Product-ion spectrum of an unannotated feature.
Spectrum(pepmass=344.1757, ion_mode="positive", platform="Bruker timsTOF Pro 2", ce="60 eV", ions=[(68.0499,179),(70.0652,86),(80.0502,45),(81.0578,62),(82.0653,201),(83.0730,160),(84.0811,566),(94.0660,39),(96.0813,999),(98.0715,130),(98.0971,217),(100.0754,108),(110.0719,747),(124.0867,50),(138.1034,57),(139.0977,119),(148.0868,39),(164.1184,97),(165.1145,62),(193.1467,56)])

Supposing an [M+H]+ ion, M works out to 344.1757 - 1.0073 = 343.1684 Da.
44 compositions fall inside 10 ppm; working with C14H25N5O3S (+1.8 ppm; RDBE 5).
Consistent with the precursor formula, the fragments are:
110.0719 C5H8N3+, loss of C9H18N2O3S
98.0971 C6H12N+, loss of C8H14N4O3S
96.0813 C6H10N+, loss of C8H16N4O3S
84.0811 C5H10N+, loss of C9H16N4O3S; tetrahydropyridinium (piperidine type)
83.0730 C5H9N+, loss of C9H17N4O3S
82.0653 C5H8N+, loss of C9H18N4O3S
68.0499 C4H6N+, loss of C10H20N4O3S
Spectrum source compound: CCc1nc(CN2CCCC(S(=O)(=O)N3CCOCC3)C2)n[nH]1, C14H25N5O3S.
